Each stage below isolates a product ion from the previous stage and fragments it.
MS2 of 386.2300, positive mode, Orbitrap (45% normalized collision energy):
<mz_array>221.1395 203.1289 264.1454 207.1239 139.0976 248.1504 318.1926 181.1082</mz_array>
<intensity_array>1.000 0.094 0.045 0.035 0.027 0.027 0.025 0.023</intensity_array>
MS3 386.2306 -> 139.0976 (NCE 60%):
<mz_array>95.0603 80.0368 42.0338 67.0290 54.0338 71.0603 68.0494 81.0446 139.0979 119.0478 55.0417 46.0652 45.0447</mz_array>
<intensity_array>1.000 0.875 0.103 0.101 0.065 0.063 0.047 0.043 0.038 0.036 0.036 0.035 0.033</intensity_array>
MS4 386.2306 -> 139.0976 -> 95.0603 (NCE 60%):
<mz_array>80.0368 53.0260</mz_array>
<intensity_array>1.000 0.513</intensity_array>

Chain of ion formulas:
C19H28N7O2+ -(C13H17N3O2)-> C6H11N4+ -(CH4N2)-> C5H7N2+
{"adduct": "[M+H]+", "formula": "C19H27N7O2", "smiles": "CN(C)c1cc(N2CC(O)CC2CNC(=O)C2CC(n3ccnc3)C2)ncn1"}
